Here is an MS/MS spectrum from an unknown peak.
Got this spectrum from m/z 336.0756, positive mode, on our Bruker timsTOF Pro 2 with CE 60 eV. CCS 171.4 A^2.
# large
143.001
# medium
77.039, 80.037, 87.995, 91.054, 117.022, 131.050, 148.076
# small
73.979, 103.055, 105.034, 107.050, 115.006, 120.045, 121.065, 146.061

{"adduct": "[M+H]+", "neutral_mass": "335.0673", "fragments": "148.076 C9H10NO+, 143.001 C5H4ClN2O+, 131.050 C9H7O+, 117.022 C4H6ClN2+, 103.055 C8H7+, 91.054 C7H7+, 80.037 C4H4N2+, 77.039 C6H5+", "diagnostic_ions": "91.054 = benzyl/tropylium, 77.039 = phenyl", "formula": "C15H14ClN3O4", "rdbe": "10", "name": "4-(4-chloro-1-methyl-1H-pyrazole-5-carbonyl)-2,3,4,5-tetrahydro-1,4-benzoxazepine-5-carboxylic acid", "smiles": "C1(C(=O)O)c2ccccc2OCCN1C(=O)c1c(Cl)cnn1C"}
